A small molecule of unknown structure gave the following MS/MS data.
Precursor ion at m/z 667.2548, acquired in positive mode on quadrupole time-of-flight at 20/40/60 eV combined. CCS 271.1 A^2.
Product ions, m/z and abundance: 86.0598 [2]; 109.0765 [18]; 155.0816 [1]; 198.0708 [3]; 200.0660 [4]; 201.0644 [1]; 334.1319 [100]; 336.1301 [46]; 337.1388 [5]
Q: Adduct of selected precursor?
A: [2M+H]+
Q: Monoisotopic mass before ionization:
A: 333.1244
Q: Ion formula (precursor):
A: C34H41Cl2N6O4+
Q: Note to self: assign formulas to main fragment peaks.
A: 334.1319 C17H21ClN3O2+; 109.0765 C6H9N2+
Q: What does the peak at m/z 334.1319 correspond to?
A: C17H21ClN3O2+
Q: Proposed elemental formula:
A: C17H20ClN3O2
Q: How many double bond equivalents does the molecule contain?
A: 9
Q: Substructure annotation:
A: amide; benzene ring; morpholine; pyrazole; aryl chloride
Q: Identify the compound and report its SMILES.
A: Cc1n[nH]c(C)c1CC(=O)N1CCOC(c2ccccc2Cl)C1
